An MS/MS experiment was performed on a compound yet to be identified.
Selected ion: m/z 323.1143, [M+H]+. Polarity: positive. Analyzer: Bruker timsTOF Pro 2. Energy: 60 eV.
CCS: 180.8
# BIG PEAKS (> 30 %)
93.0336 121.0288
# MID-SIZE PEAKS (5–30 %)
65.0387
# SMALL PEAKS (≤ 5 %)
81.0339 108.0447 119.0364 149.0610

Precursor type [M+H]+; M(neutral) = 323.1143 - 1.0073 = 322.1070 Da.
How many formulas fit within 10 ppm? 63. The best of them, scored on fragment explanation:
C10H14N10OS -0.8 ppm, 100%
C17H14N4O3 +1.3 ppm, 100%
C11H20Cl2N6O -1.7 ppm, 100%
C14H15FN4O4 -2.2 ppm, 100%
Result: C17H14N4O3 (+1.3 ppm, RDBE 13). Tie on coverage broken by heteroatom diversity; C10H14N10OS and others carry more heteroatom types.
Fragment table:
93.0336 C6H5O+, loss of C11H10N4O2
65.0387 C5H5+, loss of C12H10N4O3
Portions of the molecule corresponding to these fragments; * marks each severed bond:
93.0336 *Oc1ccc(*)cc1
Final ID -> c1cc(-c2nnc(-c3cnc4onc(C)c4c3)o2)ccc1OCC | C17H14N4O3
